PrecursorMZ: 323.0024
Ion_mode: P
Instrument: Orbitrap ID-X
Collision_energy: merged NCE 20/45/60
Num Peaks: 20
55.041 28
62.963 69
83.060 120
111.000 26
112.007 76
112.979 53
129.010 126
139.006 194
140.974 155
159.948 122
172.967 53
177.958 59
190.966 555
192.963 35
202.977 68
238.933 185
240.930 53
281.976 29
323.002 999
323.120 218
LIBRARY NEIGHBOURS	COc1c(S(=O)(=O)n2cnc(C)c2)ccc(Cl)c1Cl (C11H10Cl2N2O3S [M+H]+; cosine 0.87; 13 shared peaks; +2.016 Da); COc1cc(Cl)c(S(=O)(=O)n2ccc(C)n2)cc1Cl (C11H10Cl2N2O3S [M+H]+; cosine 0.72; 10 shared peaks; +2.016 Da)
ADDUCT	[M+H]+
NEUTRAL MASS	321.9946
CANDIDATE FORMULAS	C11H9Cl2F5O (+0.2 ppm), C18H8ClO2P (+0.2 ppm), C10H3F5N4OS (+1.1 ppm), C11H12Cl2N2O3S (+1.7 ppm); 50 CHNOPSFCl formulas within 5 ppm
FORMULA	C11H12Cl2N2O3S
FRAGMENTS	238.933 C7H5Cl2O3S+, 159.948 C6H2Cl2O+, 83.060 C4H7N2+
RDBE	6
SMILES	COc1c(S(=O)(=O)N2CCN=C2C)ccc(Cl)c1Cl
